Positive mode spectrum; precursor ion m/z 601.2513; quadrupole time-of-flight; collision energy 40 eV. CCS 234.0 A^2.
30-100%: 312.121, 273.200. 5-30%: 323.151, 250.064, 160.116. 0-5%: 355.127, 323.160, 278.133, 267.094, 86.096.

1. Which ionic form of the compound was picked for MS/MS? [2M+Na]+
2. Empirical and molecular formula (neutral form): C16H19NO4
3. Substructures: carboxylic acid, amide, benzene ring
4. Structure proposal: O=C(O)c1cccc2c1CCN(C(=O)C1CCCOC1)C2
